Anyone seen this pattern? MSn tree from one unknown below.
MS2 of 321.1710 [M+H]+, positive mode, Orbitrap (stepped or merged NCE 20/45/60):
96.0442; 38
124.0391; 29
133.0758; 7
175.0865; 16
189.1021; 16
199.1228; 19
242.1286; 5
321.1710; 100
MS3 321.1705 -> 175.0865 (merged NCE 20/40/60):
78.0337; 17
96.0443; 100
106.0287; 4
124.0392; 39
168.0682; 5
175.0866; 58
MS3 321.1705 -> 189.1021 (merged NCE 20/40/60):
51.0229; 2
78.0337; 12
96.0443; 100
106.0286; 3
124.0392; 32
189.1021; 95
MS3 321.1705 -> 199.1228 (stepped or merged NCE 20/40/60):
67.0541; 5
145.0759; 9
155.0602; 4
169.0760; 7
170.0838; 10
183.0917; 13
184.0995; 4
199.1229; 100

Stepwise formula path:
C19H21N4O+ -(C9H10N2)-> C10H11N2O+
C19H21N4O+ -(C8H8N2)-> C11H13N2O+
C19H21N4O+ -(C6H6N2O)-> C13H15N2+
Formula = C19H20N4O
Smiles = Cn1c(C2CCCCN2C(=O)c2ccccn2)nc2ccccc21
